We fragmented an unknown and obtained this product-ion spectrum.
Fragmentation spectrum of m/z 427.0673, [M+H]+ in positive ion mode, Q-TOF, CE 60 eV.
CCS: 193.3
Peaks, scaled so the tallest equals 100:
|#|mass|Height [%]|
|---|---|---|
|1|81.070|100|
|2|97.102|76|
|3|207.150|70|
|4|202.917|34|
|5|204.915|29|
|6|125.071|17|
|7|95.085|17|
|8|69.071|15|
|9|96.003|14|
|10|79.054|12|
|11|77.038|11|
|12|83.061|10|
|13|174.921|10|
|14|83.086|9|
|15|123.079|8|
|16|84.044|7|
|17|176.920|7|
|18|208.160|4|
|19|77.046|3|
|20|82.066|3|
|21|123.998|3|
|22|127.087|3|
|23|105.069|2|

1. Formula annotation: C18H23BrN2O3S
2. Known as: 3-[2-(4-bromobenzenesulfonyl)propan-2-yl]-5-[(3-methylcyclopentyl)methyl]-1,2,4-oxadiazole
3. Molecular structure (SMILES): CC1CCC(Cc2nc(C(C)(C)S(=O)(=O)c3ccc(Br)cc3)no2)C1
